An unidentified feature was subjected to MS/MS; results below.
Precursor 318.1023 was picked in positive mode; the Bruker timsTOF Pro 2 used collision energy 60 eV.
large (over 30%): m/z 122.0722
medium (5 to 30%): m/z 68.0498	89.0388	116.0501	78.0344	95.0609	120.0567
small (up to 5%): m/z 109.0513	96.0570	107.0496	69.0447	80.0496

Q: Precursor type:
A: [M+H]+
Q: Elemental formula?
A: C14H15N5O2S
Q: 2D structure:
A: Cc1cccc(S(=O)(=O)NC2CCCn3ncnc32)c1C#N
